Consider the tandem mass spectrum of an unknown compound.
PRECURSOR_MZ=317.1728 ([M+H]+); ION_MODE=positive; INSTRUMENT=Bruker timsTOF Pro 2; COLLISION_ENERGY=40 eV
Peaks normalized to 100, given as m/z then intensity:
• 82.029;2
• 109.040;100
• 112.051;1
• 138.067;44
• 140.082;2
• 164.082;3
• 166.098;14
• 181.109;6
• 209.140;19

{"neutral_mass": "316.1648", "formula": "C15H20N6O2", "name": "4-ethoxy-2-[4-(5-methyl-1H-pyrazole-4-carbonyl)piperazin-1-yl]pyrimidine", "smiles": "CCOc1ccnc(N2CCN(C(=O)c3cn[nH]c3C)CC2)n1"}
